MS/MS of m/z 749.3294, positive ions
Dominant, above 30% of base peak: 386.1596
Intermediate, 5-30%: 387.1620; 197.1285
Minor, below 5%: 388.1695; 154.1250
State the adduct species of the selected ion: [2M+Na]+
Which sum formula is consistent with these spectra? C20H21N5O2
SMILES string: c1ccc(C(C)C)c(-n2nc(C(=O)Nc3ccc(C(N)=O)cc3)nc2C)c1
Annotated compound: N-(4-carbamoylphenyl)-5-methyl-1-[2-(propan-2-yl)phenyl]-1H-1,2,4-triazole-3-carboxamide
Instrument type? Bruker timsTOF Pro 2
Which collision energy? 60 eV
CCS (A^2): 287.5
